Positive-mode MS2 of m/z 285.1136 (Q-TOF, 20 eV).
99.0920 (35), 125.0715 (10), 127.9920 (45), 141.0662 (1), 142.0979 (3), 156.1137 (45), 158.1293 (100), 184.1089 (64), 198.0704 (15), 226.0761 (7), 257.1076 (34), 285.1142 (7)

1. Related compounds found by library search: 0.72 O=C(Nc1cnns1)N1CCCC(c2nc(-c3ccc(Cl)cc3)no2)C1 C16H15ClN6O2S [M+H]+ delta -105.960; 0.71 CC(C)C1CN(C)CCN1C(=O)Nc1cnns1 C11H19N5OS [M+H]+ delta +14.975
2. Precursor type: [M+H]+
3. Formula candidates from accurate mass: C14H17FO5 (+1.1 ppm), C10H16N6O2S (+2.7 ppm), C11H18F2O6 (-2.9 ppm), C17H17ClN2 (-6.0 ppm), C18H17FS (+9.9 ppm); 32 CHNOPSFCl formulas within 10 ppm
4. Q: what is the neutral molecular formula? C10H16N6O2S
5. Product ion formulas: 184.1089 C8H14N3O2+; 158.1293 C7H16N3O+; 156.1137 C7H14N3O+; 127.9920 C3H2N3OS+; 99.0920 C5H11N2+
6. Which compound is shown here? 4-[(methylcarbamoyl)methyl]-N-(1,2,3-thiadiazol-5-yl)piperazine-1-carboxamide
7. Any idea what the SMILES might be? CNC(=O)CN1CCN(C(=O)Nc2cnns2)CC1
